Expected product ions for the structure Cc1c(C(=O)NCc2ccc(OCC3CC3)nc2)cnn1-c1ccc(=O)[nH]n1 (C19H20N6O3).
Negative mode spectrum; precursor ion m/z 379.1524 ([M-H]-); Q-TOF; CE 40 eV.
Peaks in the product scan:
105.046 11 C6H5N2-
110.036 9
121.039 6 C6H5N2O-
132.034 11
134.032 6
146.048 18
147.056 40 C8H7N2O-
148.075 10 C9H10NO-
160.052 8 C8H6N3O-
175.062 74 C8H7N4O-
285.138 23 C15H17N4O2-
379.153 100 C19H19N6O3-
